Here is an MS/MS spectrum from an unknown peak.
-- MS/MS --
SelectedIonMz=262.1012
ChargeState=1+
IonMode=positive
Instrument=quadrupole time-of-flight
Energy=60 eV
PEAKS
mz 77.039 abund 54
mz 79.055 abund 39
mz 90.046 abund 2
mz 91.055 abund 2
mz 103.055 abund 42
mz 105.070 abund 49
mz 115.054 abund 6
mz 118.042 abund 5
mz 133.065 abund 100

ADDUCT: [M+H]+
FORMULA: C13H15N3OS
SMILES: CCc1nnc(NCc2ccc3c(c2)CCO3)s1
